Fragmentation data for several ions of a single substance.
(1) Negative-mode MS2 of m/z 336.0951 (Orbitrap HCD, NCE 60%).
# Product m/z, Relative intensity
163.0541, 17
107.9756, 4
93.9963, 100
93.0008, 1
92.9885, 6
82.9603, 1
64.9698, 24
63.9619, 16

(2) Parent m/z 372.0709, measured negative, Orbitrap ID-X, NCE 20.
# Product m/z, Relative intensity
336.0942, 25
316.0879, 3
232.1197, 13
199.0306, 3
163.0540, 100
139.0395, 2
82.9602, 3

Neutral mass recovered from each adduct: 337.1024 from 336.0951 as [M-H]-, 337.1015 from 372.0709 as [M+Cl]-.
formula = C11H17F2N5O3S
fragments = from the [M+Cl]- precursor, 336.0942 C11H16F2N5O3S-; 163.0540 C5H11N2O2S-
smiles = CNS(=O)(=O)C1CCN(C(=O)Nc2cnn(C)c2C(F)F)C1
